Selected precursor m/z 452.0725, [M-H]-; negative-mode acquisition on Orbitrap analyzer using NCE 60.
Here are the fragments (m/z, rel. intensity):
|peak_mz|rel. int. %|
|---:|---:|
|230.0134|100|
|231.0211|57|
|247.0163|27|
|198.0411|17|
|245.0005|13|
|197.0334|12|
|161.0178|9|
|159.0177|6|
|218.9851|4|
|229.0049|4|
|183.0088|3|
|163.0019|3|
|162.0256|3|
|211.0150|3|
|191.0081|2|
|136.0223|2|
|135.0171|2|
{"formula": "C20H18F3N3O2S2", "smiles": "Cc1sc(-c2cc(C(F)(F)F)[nH]n2)cc1S(=O)(=O)N1CC=C(c2ccccc2)CC1"}
